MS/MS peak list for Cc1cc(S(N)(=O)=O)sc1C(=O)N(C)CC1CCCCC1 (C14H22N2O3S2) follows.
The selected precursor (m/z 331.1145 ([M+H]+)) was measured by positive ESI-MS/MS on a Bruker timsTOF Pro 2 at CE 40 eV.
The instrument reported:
# STRONG (> 30 %)
186.9525, 203.9789
# MEDIUM (5–30 %)
97.1017, 122.9904, 125.0056, 154.0329, 160.9734, 205.9758, 217.9943, 235.0212
# WEAK (≤ 5 %)
69.0688, 97.0118, 126.0370, 126.1301, 156.0287, 156.0473, 158.9582, 188.9485, 237.0136, 331.1111
Collision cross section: 179.6
